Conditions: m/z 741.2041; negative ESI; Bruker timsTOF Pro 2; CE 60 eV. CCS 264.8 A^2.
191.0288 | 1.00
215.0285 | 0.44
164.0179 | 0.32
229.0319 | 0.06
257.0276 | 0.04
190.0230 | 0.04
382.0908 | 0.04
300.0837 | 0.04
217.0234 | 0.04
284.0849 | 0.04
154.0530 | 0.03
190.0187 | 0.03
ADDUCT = [2M-H]-
FORMULA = C17H17N5O3S
FRAGMENTS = 191.0288 C9H7N2OS-; 190.0187 C7H4N5S-
GROUPS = amide; phenol; benzene ring; thiazole
SMILES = CC1(Cn2cc(C(=O)Nc3nc(-c4cccc(O)c4)cs3)nn2)COC1
